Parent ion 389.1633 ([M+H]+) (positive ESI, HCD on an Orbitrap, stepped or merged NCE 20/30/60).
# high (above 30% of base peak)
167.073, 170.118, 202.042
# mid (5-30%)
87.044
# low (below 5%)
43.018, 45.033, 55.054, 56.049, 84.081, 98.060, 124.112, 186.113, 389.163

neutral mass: 388.1554
precursor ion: C21H26ClN2O3+
fragments: 202.042 C12H9ClN+; 170.118 C9H16NO2+; 167.073 C12H9N+; 124.112 C8H14N+; 87.044 C4H7O2+; 84.081 C5H10N+
diagnostic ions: 84.081 = tetrahydropyridinium (piperidine type)
formula: C21H25ClN2O3
rdbe: 10
class: Benzenoids > Benzene and substituted derivatives > Benzylethers
groups: carboxylic acid; tertiary amine; benzene ring; pyridine; piperidine; aryl chloride
smiles: O=C(O)CCCN1CCC(OC(c2ccc(Cl)cc2)c2ccccn2)CC1
name: Bepotastine
